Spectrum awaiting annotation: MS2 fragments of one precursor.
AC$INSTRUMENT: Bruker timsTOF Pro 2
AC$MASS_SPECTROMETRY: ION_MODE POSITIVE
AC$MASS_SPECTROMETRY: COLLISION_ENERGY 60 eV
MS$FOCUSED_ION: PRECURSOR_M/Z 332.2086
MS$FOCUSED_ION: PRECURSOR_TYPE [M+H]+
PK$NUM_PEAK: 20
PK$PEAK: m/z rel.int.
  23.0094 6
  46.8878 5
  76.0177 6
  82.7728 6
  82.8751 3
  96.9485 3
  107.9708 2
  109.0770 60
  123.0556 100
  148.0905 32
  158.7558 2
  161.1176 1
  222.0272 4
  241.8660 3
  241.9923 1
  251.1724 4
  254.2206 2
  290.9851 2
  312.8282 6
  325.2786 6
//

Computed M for [M+H]+: 332.2086 - 1.0073 = 331.2013
16 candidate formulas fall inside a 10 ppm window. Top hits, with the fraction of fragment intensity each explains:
C17H25N5O2 +1.5 ppm, 78%
C14H26FN5O3 -1.9 ppm, 76%
C15H30N3O3P -3.5 ppm, 77%
C12H26ClN9 +4.1 ppm, 76%
Best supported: C17H25N5O2, mass error +1.5 ppm, RDBE 8.
Candidate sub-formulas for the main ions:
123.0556 C6H7N2O+, loss of C11H19N3O
109.0770 C6H9N2+, loss of C11H17N3O2
76.0177 C5H2N+, loss of C12H24N4O2
Which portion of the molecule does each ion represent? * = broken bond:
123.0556 *C(=O)c1n[nH]c(C)c1C
109.0770 *c1c(C)nn(C)c1C
Final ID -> Cc1nn(C)c(C)c1C1OCCC1CNC(=O)c1n[nH]c(C)c1C | C17H25N5O2
